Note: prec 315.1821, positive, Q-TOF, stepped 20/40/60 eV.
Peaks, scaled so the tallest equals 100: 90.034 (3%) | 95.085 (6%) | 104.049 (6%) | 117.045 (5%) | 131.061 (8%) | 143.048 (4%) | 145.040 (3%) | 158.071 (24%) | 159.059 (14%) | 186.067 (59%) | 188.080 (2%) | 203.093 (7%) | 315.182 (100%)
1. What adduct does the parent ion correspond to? [M+H]+
2. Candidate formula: C17H22N4O2
3. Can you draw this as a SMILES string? Cn1cc(-c2ncccc2C(=O)NC2CCOC(C)(C)C2)cn1
